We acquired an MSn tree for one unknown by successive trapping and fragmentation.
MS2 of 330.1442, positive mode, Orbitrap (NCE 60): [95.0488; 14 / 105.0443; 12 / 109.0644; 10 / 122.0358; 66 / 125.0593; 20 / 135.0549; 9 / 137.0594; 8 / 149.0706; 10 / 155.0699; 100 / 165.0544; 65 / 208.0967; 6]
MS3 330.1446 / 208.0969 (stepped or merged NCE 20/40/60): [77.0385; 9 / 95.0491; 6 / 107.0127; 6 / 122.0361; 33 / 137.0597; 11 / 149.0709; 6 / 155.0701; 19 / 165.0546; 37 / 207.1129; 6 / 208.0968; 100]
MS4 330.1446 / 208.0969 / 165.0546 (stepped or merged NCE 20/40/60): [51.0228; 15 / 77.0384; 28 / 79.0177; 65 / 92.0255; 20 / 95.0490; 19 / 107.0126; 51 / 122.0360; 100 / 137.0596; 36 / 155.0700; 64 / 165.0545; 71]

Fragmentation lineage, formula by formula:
C17H20N3O4+, minus C6H6N2O gives C11H14NO3+, minus C2H5N gives C9H9O3+
1. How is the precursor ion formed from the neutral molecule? [M+H]+
2. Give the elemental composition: C17H19N3O4
3. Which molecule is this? N-{2-[(3,5-dimethoxybenzoyl)amino]ethyl}-2-pyridinecarboxamide
4. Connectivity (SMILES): COc1cc(OC)cc(C(=O)NCCNC(=O)c2ccccn2)c1
